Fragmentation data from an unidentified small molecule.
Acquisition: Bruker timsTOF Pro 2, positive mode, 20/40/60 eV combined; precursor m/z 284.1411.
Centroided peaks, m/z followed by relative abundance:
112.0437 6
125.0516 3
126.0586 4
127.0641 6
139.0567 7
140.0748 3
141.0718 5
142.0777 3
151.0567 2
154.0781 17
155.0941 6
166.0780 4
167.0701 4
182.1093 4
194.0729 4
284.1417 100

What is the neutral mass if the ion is [M+H]+? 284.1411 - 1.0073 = 283.1338 Da.
Accurate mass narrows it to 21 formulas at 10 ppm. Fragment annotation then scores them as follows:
C13H18FN3O3 +2.1 ppm, 68%
C7H19FN7O2P +5.8 ppm, 60%
C16H17N3O2 +6.2 ppm, 42%
C11H15F2N7 -6.6 ppm, 50%
C8H21N5O4S +8.5 ppm, 46%
Record: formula C13H18FN3O3; mass accuracy +2.1 ppm; RDBE 6; chosen by fragment support.
Taking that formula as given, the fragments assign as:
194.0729 C9H9FN3O+, loss of C4H10O2
182.1093 C9H13FN3+, loss of C4H6O3
166.0780 C8H9FN3+, loss of C5H10O3
154.0781 C7H9FN3+, loss of C6H10O3
126.0586 C6H7FN2+, loss of C7H12NO3
125.0516 C6H6FN2+, loss of C7H13NO3
112.0437 C5H5FN2+, loss of C8H14NO3
The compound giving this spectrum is methyl (2R,6R)-4-(6-ethyl-5-fluoropyrimidin-4-yl)-6-methylmorpholine-2-carboxylate, C13H18FN3O3, SMILES CCc1ncnc(N2CC(C)OC(C(=O)OC)C2)c1F.
